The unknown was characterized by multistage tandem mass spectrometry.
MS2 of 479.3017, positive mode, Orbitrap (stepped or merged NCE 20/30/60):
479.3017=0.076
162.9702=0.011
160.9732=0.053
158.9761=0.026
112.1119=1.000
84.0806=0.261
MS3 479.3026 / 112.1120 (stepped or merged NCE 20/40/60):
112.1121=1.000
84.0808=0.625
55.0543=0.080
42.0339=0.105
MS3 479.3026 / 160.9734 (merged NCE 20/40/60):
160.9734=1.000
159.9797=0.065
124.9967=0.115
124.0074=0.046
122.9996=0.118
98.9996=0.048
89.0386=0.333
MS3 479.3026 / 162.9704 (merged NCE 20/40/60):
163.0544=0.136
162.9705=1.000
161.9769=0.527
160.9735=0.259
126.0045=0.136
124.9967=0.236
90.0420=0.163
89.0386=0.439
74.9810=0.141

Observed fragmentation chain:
C28H39N4O3+, minus C21H25N3O3 gives C7H14N+
{"adduct": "[M+H]+", "formula": "C28H38N4O3", "smiles": "COc1cc2c(NC3CCN(C)CC3)cc(-c3ccc(C)o3)nc2cc1OCCCN1CCCC1"}
